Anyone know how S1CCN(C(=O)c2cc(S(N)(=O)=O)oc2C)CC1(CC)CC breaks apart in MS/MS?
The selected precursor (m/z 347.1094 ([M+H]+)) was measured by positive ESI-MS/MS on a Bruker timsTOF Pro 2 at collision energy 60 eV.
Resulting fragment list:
strong (>30%): 188.002
medium (5-30%): 97.029 108.021 109.029 128.964
weak (<5%): 80.026 96.045
Ion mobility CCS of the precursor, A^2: 181.9
